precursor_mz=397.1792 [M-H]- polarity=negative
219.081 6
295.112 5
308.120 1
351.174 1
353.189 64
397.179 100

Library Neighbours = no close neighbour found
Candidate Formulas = C17H27ClF4N4 (+1.1 ppm), C17H32F2N2O2S2 (-2.1 ppm), C23H22N6O (+2.4 ppm), C15H26F4N6S (-2.8 ppm), C27H26O3 (-4.3 ppm); 48 CHNOPSFCl formulas within 5 ppm
Formula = C27H26O3
Smiles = c1c(C(=O)O)ccc2cc(-c3ccc(O)c(C45CC6CC(CC(C6)C4)C5)c3)ccc12
Instrument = Orbitrap ID-X, MSn scans merged into one pseudo-MS2
Collision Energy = merged NCE 20/40/60/75
